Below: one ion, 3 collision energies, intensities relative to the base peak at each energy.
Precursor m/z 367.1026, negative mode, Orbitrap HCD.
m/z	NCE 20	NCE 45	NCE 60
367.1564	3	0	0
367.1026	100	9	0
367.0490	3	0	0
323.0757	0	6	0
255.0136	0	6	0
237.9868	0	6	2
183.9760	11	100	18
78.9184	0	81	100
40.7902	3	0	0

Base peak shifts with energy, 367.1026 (C17H24BrN2O2-) first, then 78.9184 (Br-) at the top of the ramp.
Question: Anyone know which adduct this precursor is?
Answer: [M-H]-
Question: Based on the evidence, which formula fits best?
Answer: C17H25BrN2O2
Question: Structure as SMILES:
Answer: C1(C(C)O)CCCN(C(C)C(=O)Nc2ccc(Br)c(C)c2)C1
